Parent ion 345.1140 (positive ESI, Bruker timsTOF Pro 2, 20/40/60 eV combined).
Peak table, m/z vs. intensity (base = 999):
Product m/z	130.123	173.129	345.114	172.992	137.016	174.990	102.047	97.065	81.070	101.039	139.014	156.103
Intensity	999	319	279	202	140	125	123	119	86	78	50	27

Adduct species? [M+H]+
Molecule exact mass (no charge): 344.1058
Provide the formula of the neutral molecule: C16H22Cl2N2O2
Precursor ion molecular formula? C16H23Cl2N2O2+
Detected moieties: urea, benzene ring, aryl chloride
Which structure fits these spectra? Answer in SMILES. C1COCC(CN(C)C(=O)NC(C)c2ccc(Cl)cc2Cl)C1
